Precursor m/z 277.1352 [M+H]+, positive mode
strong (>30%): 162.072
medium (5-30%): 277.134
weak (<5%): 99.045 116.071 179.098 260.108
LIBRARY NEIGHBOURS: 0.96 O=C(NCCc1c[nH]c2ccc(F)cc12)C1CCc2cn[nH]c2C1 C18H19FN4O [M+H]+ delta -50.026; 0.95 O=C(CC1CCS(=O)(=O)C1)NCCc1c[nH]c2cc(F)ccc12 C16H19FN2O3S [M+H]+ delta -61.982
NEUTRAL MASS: 276.1274
FORMULA: C15H17FN2O2
FRAGMENTS: 260.108 C15H15FNO2+; 179.098 C10H12FN2+; 162.072 C10H9FN+; 116.071 C5H10NO2+
SMILES: c1(CCNC(=O)C2CCOC2)c[nH]c2cc(F)ccc12
INSTRUMENT: Bruker timsTOF Pro 2
COLLISION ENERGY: 20 eV
CCS: 161.3
